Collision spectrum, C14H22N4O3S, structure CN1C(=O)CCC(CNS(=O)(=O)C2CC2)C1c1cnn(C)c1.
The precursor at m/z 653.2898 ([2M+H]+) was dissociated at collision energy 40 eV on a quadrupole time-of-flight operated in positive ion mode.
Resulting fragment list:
Abundant, above 30% of base peak: 194.130 [C10H16N3O+] 206.129 [C11H16N3O+] 327.148 [C14H23N4O3S+] | Less abundant, 5-30%: 133.077 [C8H9N2+] | Low abundance, below 5%: 124.076 [C7H10NO+]
